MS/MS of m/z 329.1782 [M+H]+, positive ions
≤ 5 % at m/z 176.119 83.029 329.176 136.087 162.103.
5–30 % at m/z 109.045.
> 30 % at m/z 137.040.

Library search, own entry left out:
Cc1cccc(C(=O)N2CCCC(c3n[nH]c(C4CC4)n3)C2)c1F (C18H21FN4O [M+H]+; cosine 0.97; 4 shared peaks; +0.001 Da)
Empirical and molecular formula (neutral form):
C18H21FN4O
Candidate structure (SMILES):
Cc1cc(C(=O)N2CCCC(c3nncn3C3CC3)C2)ccc1F
Instrument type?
Bruker timsTOF Pro 2
Energy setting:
40 eV
Collision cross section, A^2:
178.7
